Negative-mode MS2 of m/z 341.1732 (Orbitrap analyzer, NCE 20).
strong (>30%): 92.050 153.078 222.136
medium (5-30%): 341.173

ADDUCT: [M-H]-
FORMULA: C17H22N6O2
SMILES: CN(C)c1nc(N2CCOCC2)ncc1NC(=O)Nc1ccccc1
